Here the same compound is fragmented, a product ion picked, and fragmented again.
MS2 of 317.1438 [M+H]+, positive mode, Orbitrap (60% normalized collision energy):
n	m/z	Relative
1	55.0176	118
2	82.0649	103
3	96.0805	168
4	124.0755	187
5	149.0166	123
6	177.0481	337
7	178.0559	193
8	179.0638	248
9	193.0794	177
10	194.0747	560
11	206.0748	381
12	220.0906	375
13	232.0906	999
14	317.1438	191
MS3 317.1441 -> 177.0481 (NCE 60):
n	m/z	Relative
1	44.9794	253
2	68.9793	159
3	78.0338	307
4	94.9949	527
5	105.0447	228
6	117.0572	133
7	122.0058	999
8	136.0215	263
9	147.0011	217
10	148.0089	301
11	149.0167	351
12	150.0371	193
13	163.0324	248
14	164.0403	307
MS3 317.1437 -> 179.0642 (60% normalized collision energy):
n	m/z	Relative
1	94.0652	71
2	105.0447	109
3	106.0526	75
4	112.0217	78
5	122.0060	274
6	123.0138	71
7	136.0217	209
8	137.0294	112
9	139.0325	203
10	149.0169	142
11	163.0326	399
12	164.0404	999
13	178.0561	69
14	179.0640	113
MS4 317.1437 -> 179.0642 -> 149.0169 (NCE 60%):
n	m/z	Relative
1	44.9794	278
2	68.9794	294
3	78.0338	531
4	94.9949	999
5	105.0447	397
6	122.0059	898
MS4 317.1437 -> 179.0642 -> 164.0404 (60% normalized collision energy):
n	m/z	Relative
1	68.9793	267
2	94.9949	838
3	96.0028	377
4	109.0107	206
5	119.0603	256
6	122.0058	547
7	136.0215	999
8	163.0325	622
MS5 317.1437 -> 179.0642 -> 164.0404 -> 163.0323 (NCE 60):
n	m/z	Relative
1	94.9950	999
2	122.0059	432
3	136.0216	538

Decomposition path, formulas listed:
C16H21N4OS+ -(C7H12N2O)-> C9H9N2S+
C16H21N4OS+ -(C7H10N2O)-> C9H11N2S+ -(C2H6)-> C7H5N2S+
C16H21N4OS+ -(C7H10N2O)-> C9H11N2S+ -(CH3)-> C8H8N2S+ -(H)-> C8H7N2S+
{"formula": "C16H20N4OS", "smiles": "CCc1nc(N2CCN3C(=O)CCC3C2)c2scc(C)c2n1"}
